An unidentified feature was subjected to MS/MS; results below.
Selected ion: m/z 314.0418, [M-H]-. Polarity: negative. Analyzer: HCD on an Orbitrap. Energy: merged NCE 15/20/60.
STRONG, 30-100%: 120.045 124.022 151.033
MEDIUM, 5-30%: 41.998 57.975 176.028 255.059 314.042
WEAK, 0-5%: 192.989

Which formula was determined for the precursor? C15H12N3OS2-
Proposed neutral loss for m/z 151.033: C8H5NOS
Diagnostic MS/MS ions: 41.998 = cyanate
Empirical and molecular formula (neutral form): C15H13N3OS2
Index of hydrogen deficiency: 11
Candidate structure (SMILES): C(=S)(NC(=O)c1ccccc1)Nc1sc(C)c(C)c1C#N
